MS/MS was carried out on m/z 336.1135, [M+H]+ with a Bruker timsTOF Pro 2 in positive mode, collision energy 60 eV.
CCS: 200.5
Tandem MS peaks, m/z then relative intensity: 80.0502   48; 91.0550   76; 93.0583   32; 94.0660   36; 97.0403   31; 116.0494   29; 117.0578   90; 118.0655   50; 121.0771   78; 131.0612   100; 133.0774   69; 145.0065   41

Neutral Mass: 335.1052
Precursor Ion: C14H18N5O3S+
Fragments: 131.0612 C8H7N2+, 121.0771 C7H9N2+, 117.0578 C8H7N+
Formula: C14H17N5O3S
Rdbe: 9
Groups: lactam; sulfonamide; pyridine; pyrazole
Smiles: CN1C(=O)CC(NS(=O)(=O)c2cnn(C)c2)C1c1cccnc1
